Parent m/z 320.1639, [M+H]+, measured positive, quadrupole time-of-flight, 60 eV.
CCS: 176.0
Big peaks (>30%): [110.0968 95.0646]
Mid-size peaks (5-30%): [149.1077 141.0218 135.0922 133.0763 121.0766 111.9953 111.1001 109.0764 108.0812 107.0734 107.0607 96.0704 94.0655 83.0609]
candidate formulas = C16H22ClN5 (+0.8 ppm), C13H23ClFN5O (-2.8 ppm), C14H18FN7O (+2.9 ppm), C11H22FN7OS (-7.6 ppm); 32 CHNOPSFCl formulas within 10 ppm
formula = C16H22ClN5
fragments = 141.0218 C6H6ClN2+; 135.0922 C8H11N2+; 121.0766 C7H9N2+; 111.9953 C5H3ClN+; 110.0968 C7H12N+; 109.0764 C6H9N2+; 94.0655 C6H8N+; 83.0609 C4H7N2+
smiles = CN1CCCC(CNc2ccc(Cl)cn2)C1c1cncn1C
name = 5-chloro-N-{[(2R,3S)-1-methyl-2-(1-methyl-1H-imidazol-5-yl)piperidin-3-yl]methyl}pyridin-2-amine
